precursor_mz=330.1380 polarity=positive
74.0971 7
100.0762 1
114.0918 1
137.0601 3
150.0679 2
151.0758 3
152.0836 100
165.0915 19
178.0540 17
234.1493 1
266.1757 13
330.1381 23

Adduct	[M+H]+
Candidate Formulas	C12H24FNO6S (-0.3 ppm), C15H23NO5S (+3.1 ppm), C13H26ClFNO3P (-4.7 ppm), C16H16FN5O2 (+5.8 ppm); 44 CHNOPSFCl formulas within 10 ppm
Formula	C15H23NO5S
Precursor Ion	C15H24NO5S+
Rdbe	5
Smiles	CCN(CC)C(=O)CS(=O)(=O)c1cc(OC)c(OC)cc1C
Name	2-(4,5-dimethoxy-2-methylbenzenesulfonyl)-N,N-diethylacetamide
Instrument	Bruker timsTOF Pro 2
Collision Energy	20 eV
Ccs	174.9
